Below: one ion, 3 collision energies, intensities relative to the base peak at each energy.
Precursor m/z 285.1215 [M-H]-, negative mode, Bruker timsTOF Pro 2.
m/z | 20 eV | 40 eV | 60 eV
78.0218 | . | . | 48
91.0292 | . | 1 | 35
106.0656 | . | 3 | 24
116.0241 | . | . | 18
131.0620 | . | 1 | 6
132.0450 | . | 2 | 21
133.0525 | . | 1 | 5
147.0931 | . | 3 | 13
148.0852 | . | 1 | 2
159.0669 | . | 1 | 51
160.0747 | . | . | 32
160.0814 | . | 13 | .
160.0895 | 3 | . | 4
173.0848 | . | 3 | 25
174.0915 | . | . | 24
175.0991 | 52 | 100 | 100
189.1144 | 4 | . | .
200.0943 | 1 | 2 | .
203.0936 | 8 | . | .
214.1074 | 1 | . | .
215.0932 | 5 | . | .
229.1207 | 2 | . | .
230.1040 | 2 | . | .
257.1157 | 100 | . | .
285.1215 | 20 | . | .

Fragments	175.0991 C9H11N4-, 173.0848 C9H9N4-, 159.0669 C8H7N4-, 116.0241 C6H2N3-
Formula	C12H14N8O
Smiles	CC(C)c1nnc2ccc(NC(=O)Cn3cnnn3)cn12
